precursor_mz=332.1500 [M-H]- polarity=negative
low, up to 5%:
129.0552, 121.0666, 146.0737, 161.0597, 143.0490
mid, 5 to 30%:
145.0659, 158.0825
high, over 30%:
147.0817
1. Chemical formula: C18H23NO5
2. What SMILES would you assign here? Cc1cc2c(cc1C)C(C(=O)NCC1(C(=O)O)CCOCC1)CO2
3. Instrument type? Bruker timsTOF Pro 2
4. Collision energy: 60 eV
5. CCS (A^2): 181.9
